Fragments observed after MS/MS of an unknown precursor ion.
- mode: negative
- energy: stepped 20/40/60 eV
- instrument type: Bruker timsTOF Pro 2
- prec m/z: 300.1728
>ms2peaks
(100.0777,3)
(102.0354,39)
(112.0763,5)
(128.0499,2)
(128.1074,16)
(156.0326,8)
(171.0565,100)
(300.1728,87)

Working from [M-H]-: M = 300.1728 + 1.0073 = 301.1801 Da.
Even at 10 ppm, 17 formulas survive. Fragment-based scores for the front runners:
C15H28NO3P -2.0 ppm, 72%
C16H28ClNO2 -2.6 ppm, 72%
C8H25FN7O2P +3.1 ppm, 72%
C17H23N3O2 +3.5 ppm, 100%
m/z 156.0326 cannot arise from C15H28NO3P, but from C17H23N3O2 it is readily C9H4N2O-.
Going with C17H23N3O2 here - most fragments fit it, +3.5 ppm off, RDBE 8.
Candidate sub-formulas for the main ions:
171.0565 C10H7N2O-, loss of C7H15NO
156.0326 C9H4N2O-, loss of C8H18NO
128.1074 C7H14NO-, loss of C10H8N2O
112.0763 C6H10NO-, loss of C11H12N2O
102.0354 C7H4N-, loss of C10H18N2O2
100.0777 C5H10NO-, loss of C12H12N2O
Fragment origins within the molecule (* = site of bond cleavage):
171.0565 *C(=O)NC(C)c1cccc(C#N)c1
156.0326 *C(=O)NC(*)c1cccc(C#N)c1
128.1074 *N1CCCC(C)(O)CC1
112.0763 *N1CCCC(*)(O)CC1
The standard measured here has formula C17H23N3O2 and structure N#Cc1cccc(C(C)NC(=O)N2CCCC(C)(O)CC2)c1.
Be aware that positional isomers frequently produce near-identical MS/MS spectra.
